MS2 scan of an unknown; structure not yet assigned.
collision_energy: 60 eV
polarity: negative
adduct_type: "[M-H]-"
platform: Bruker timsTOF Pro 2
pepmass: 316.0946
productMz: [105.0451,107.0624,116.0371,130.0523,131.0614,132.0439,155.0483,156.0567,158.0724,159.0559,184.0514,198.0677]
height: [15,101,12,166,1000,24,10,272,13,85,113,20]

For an [M-H]- ion, the uncharged species has mass 316.0946 + 1.0073 = 317.1019 Da.
52 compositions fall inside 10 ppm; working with C15H15N3O5 (+2.2 ppm; RDBE 10).
Sub-formulas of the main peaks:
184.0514 C10H6N3O-, loss of C5H8O4
159.0559 C9H7N2O-, loss of C6H7NO4
156.0567 C9H6N3-, loss of C6H8O5
131.0614 C8H7N2-, loss of C7H7NO5
130.0523 C5H8NO3-, loss of C10H6N2O2
Assign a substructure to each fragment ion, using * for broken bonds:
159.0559 *c1cnc2cc(C)ccn2c1=O
130.0523 *N1CCOC(C(=O)O)C1
Answer: 4-{8-methyl-4-oxo-4H-pyrido[1,2-a]pyrimidine-3-carbonyl}morpholine-2-carboxylic acid; C15H15N3O5; c1(=O)c(C(=O)N2CCOC(C(=O)O)C2)cnc2cc(C)ccn12
